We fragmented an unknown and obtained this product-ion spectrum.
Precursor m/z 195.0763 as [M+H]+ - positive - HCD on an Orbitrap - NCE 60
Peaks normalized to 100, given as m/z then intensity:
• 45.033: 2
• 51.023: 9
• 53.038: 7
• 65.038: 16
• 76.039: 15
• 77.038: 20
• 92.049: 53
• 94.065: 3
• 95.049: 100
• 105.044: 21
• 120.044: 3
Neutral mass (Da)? 194.0691. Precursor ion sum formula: C9H11N2O3+. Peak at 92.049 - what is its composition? C6H6N+. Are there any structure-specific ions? 77.038 = phenyl. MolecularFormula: C9H10N2O3. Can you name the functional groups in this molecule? carboxylic acid; urea; benzene ring. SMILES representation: c1cccc(NC(=O)NCC(=O)O)c1. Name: [(anilinocarbonyl)amino]acetic acid.
